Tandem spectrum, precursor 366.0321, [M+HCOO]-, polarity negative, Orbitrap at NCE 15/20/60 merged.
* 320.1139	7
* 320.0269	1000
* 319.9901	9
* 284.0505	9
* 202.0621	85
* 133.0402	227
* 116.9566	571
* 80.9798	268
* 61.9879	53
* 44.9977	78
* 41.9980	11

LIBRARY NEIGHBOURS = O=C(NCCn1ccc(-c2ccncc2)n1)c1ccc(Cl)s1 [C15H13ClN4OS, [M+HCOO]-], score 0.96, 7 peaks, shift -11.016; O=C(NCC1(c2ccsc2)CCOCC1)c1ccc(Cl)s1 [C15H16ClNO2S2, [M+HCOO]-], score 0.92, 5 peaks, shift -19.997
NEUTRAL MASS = 321.0339
CANDIDATE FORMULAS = C14H12ClN3O2S (+0.1 ppm), C12H6ClF2N7 (-0.7 ppm), C9H13Cl2N7S (+2.7 ppm); 41 CHNOPSFCl formulas within 5 ppm
FORMULA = C14H12ClN3O2S
GROUPS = amide, furan, thiophene, pyrazole, aryl chloride
SMILES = C(CNC(=O)c1ccc(Cl)s1)n1cc(-c2ccoc2)cn1
